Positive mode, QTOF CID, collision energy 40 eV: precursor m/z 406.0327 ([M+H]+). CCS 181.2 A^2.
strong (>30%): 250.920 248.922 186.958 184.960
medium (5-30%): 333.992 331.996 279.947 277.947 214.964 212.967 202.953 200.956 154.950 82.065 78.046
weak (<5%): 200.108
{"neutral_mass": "405.0246", "formula": "C15H20BrNO5S", "fragments": "277.947 C8H9BrNO3S+, 248.922 C7H6BrO3S+, 184.960 C7H6BrO+", "smiles": "Brc1ccc(S(=O)(=O)N2CCCC(C(=O)OCC)C2)cc1OC", "name": "ethyl 1-(4-bromo-3-methoxybenzenesulfonyl)piperidine-3-carboxylate"}
